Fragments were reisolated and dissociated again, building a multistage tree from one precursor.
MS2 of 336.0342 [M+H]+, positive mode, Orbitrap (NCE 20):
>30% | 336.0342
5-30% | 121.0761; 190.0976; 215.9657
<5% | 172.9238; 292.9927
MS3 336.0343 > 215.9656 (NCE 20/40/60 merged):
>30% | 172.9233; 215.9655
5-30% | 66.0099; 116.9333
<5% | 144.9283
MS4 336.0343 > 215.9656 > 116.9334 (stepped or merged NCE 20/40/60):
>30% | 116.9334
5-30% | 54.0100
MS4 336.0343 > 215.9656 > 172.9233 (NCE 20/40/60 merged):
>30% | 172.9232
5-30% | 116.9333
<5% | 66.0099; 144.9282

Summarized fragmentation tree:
C14H15BrN3O2+ -(C7H8N2)-> C7H7BrNO2+ -(C4H5NO2)-> C3H2Br+
C14H15BrN3O2+ -(C7H8N2)-> C7H7BrNO2+ -(C2H5N)-> C5H2BrO2+
So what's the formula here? C14H14BrN3O2
Structural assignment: O=C(c1ccc(Br)o1)N1CCN(c2ccccn2)CC1
Putative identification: 1-(5-bromo-2-furoyl)-4-(2-pyridinyl)piperazine
